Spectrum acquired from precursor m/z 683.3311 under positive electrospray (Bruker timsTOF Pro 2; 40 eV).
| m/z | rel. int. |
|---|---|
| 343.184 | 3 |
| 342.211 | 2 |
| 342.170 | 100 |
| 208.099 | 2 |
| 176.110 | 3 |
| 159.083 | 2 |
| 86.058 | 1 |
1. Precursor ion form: [2M+H]+
2. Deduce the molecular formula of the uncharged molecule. C20H23NO4
3. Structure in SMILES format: c1cc(OC)ccc1CC(=O)N1CC(O)CC1c1cccc(OC)c1
